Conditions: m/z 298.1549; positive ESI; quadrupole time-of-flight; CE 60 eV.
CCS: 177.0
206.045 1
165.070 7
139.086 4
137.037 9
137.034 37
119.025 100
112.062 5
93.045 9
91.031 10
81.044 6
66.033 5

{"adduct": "[M+H-H2O]+", "neutral_mass": "315.1583", "formula": "C17H21N3O3", "groups": "amide, phenol, benzene ring, pyrazole", "smiles": "CCn1nc(C)c(C(=O)N2CCOc3cc(O)ccc3C2)c1C"}
